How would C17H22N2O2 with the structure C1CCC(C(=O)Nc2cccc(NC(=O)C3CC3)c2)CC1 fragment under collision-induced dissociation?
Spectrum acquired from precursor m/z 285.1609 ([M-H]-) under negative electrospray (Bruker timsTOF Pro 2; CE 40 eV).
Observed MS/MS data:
<ms2>
  <peak MZ="107.061" rel_int="69" ion="C6H7N2-"/>
  <peak MZ="126.091" rel_int="8" ion="C7H12NO-"/>
  <peak MZ="134.063" rel_int="12" ion="C8H8NO-"/>
  <peak MZ="175.087" rel_int="61" ion="C10H11N2O-"/>
  <peak MZ="201.067" rel_int="9" ion="C11H9N2O2-"/>
  <peak MZ="217.133" rel_int="29" ion="C13H17N2O-"/>
  <peak MZ="243.116" rel_int="19"/>
  <peak MZ="285.161" rel_int="100" ion="C17H21N2O2-"/>
</ms2>
Collision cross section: 189.5
